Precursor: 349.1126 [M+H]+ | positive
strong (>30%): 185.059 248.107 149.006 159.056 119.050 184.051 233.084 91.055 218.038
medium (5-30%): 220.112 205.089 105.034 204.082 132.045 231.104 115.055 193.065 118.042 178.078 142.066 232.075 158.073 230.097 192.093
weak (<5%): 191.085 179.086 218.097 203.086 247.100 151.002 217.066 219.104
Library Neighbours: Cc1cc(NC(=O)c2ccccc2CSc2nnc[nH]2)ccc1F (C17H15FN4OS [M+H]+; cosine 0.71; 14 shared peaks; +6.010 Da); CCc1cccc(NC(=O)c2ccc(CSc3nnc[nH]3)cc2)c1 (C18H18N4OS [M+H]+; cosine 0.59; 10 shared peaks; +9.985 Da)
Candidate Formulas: C8H19ClF2N8OS (-1.7 ppm), C19H16N4OS (+2.4 ppm), C9H17FN10S2 (-2.8 ppm), C14H24Cl2F2O3 (-5.0 ppm); 98 CHNOPSFCl formulas within 10 ppm
Formula: C19H16N4OS
Precursor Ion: C19H17N4OS+
Diagnostic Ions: 105.034 = benzoyl, 91.055 = benzyl/tropylium
Smiles: C#Cc1cccc(N(C)C(=O)c2ccccc2CSc2nnc[nH]2)c1
Instrument: Bruker timsTOF Pro 2
Collision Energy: 40 eV
Ccs: 180.9
